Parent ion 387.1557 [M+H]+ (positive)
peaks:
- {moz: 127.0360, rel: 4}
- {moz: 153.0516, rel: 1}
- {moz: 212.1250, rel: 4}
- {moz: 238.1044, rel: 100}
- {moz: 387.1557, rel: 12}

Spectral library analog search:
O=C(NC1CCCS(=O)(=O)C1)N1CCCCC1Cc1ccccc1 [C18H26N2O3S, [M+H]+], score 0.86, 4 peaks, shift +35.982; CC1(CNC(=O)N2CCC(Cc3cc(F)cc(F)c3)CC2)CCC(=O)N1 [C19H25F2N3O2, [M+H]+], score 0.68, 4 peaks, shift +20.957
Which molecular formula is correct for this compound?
C18H24F2N2O3S
Determine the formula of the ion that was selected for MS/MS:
C18H25F2N2O3S+
Structure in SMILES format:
C1C(NC(=O)N2CCC(Cc3c(F)cccc3F)CC2)C(C)CS1(=O)=O
Instrument:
Bruker timsTOF Pro 2
CE:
20 eV
Collision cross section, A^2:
191.0
